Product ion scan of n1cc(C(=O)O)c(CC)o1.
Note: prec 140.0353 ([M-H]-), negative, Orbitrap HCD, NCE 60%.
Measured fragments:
40.0188:100.0 65.9980:78.9 53.0392:72.3 41.0028:68.7 41.9981:48.1 50.0031:15.8 55.0184:13.5 78.0343:11.4
